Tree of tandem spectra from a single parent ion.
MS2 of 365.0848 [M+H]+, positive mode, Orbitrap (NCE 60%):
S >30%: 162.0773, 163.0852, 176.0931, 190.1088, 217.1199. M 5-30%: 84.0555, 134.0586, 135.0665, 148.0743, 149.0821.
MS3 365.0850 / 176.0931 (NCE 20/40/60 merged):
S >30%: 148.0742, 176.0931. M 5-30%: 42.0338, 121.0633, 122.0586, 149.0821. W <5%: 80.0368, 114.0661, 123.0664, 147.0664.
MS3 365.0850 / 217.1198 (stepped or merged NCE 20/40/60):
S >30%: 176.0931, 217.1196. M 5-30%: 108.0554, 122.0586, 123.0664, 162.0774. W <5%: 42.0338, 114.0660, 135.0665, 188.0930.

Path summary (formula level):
C14H17N6O2S2+, minus C6H7NO2S2 gives C8H10N5+
C14H17N6O2S2+, minus C4H4O2S2 gives C10H13N6+
{"formula": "C14H16N6O2S2", "smiles": "Cc1nnc2cc(N3CCN(S(=O)(=O)c4cccs4)CC3)cnn12", "name": "1-{3-METHYL-[1,2,4]TRIAZOLO[4,3-B]PYRIDAZIN-7-YL}-4-(THIOPHENE-2-SULFONYL)PIPERAZINE"}
